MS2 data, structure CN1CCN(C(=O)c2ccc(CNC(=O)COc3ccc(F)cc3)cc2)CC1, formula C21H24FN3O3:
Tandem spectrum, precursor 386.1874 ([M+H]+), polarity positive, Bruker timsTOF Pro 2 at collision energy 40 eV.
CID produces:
strong (>30%): 286.088
medium (5-30%): 118.042 132.045 146.061 147.069 175.064
weak (<5%): 105.058 174.056 201.072
Collision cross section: 190.4
